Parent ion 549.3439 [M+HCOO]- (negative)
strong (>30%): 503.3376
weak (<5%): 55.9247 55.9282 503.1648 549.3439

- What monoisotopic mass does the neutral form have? 504.3451
- Best-fit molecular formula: C30H48O6
- Assign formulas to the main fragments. 503.3376 C30H47O6-
- Compound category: Prenol lipids / Triterpenoids
- Substructure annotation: carboxylic acid; alcohol
- 2D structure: CC1(C)CCC2(C(=O)O)CCC3(C)C(=CCC4C5(C)CC(O)C(O)C(C)(CO)C5C(O)CC43C)C2C1
- What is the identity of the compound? Terminolic acid
- Instrument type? Orbitrap ID-X
- Which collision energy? NCE 15%
